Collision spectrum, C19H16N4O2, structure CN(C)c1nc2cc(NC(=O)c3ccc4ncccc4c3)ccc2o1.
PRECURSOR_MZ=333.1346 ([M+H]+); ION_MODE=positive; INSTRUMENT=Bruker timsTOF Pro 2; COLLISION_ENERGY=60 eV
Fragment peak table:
128.050 / 100
129.057 / 59
156.045 / 34
134.048 / 15
102.047 / 11
177.091 / 10
204.078 / 8
163.051 / 8
164.058 / 6
162.070 / 6
161.070 / 5
137.072 / 3
